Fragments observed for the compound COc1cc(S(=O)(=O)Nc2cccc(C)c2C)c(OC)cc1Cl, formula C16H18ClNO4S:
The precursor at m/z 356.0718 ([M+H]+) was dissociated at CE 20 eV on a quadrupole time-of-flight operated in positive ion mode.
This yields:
184.0432 <100> <C8H10NO2S+>
120.0815 <69> <C8H10N+>
121.0891 <68> <C8H11N+>
136.0764 <28>
356.0737 <3> <C16H19ClNO4S+>
Collision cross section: 181.3
